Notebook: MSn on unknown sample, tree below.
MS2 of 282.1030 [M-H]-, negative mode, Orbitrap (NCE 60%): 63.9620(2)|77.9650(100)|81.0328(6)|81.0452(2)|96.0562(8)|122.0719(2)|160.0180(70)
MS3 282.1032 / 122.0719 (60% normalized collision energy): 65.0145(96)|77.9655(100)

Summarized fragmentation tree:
C11H16N5O2S-, minus C5H8N2O2S gives C6H8N3-
{"formula": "C11H17N5O2S", "smiles": "Cc1nn(C)c(C)c1CNS(=O)(=O)c1ccnn1C"}
